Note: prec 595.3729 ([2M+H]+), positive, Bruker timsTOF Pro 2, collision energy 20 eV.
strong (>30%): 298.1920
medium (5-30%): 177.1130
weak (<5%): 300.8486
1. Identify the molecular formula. C18H23N3O
2. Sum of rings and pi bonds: 9
